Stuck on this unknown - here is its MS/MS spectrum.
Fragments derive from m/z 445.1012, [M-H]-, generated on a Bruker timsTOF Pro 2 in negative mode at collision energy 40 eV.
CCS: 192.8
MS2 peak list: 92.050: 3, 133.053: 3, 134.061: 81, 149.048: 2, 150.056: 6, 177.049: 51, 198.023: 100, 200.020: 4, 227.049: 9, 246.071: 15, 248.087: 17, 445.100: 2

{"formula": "C20H22N4O4S2", "smiles": "CC(=O)Nc1ccc(S(=O)(=O)N(C)CC(=O)Nc2nc3c(C)cc(C)cc3s2)cc1"}
